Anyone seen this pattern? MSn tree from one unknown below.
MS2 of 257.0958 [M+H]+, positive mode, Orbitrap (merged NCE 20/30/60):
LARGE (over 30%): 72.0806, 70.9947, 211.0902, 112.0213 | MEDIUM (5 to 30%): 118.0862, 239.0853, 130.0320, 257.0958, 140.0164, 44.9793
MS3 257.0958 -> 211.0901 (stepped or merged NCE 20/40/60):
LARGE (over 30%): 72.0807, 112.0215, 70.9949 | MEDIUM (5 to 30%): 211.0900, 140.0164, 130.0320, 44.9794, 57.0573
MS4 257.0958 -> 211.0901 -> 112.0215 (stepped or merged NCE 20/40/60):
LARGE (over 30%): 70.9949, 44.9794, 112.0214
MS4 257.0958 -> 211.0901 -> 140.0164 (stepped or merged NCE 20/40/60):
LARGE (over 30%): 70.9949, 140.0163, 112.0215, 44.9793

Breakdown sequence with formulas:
C11H17N2O3S+ -(CH2O2)-> C10H15N2OS+ -(C5H9NO)-> C5H6NS+
C11H17N2O3S+ -(CH2O2)-> C10H15N2OS+ -(C4H9N)-> C6H6NOS+
formula: C11H16N2O3S
smiles: C(C(=O)N(C)C(CC)C(=O)O)c1csc(C)n1
